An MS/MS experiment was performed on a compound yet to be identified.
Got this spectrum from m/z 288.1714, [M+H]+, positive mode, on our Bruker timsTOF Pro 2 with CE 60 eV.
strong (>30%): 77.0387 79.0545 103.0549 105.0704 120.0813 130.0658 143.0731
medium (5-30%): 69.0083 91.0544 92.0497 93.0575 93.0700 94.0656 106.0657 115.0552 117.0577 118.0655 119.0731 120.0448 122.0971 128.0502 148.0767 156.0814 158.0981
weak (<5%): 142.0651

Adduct [M+H]+ -> M = 288.1714 - 1.0073 = 287.1641 Da
Neutral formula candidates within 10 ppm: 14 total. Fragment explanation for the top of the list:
C9H21N9S +0.2 ppm, 73%
C13H22FN3O3 -1.4 ppm, 60%
C16H21N3O2 +2.6 ppm, 100%
C9H18FN9O +8.0 ppm, 87%
C13H25N3O2S -9.1 ppm, 60%
The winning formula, C16H21N3O2, shows a +2.6 ppm deviation and RDBE 8.
Annotated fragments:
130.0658 C9H8N+, loss of C7H14N2O2
120.0813 C8H10N+, loss of C8H12N2O2
103.0549 C8H7+, loss of C8H15N3O2
79.0545 C6H7+, loss of C10H15N3O2
77.0387 C6H5+, loss of C10H17N3O2; phenyl
Confirmed: CCc1ccccc1NC(=O)CCc1nc(C(C)C)no1 (C16H21N3O2).
